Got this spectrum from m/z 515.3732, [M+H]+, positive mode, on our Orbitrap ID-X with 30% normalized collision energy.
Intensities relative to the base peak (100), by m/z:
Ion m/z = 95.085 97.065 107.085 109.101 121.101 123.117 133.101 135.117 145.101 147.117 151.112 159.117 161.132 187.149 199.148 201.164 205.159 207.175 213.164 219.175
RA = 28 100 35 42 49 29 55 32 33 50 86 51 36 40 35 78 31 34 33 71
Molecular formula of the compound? C32H50O5
Which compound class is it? Prenol lipids / Triterpenoids
Structure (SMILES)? CC(=O)OC(CC(C)C1=C2CC(O)C3C4(C)CCC(=O)C(C)(C)C4CCC3(C)C2(C)CC1)C1OC1(C)C
Name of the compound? Alisol B 23-acetate
Most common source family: Alismataceae
